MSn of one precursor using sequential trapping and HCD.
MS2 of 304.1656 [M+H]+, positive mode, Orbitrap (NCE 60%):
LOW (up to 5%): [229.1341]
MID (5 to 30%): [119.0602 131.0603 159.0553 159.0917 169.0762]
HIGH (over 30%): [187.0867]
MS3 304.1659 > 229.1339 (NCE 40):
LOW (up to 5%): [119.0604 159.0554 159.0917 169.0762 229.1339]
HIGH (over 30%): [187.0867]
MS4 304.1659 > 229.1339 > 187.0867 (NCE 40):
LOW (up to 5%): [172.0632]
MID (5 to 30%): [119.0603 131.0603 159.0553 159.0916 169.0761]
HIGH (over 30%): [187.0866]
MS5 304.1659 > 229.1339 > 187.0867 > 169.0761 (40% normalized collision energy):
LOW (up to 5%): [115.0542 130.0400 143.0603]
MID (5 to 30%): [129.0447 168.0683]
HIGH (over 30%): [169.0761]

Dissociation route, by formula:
C16H22N3O3+ -(C2H5NO2)-> C14H17N2O+ -(C3H6)-> C11H11N2O+ -(H2O)-> C11H9N2+
Question: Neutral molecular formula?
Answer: C16H21N3O3
Question: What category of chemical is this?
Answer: Organoheterocyclic compounds > Diazanaphthalenes > Benzodiazines
Question: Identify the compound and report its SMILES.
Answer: CCCn1c(=O)c(CCCOC(=O)NC)nc2ccccc21
Question: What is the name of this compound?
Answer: Bamaquimast
